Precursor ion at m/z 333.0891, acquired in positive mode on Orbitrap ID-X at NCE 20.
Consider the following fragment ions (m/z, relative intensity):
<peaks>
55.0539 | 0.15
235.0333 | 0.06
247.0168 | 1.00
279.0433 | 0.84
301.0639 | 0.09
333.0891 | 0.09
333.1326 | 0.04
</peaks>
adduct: [M+H]+
formula: C16H16N2O4S
smiles: c1(OCC2CC2)cc(C(=O)Nc2sccc2C(=O)OC)ccn1
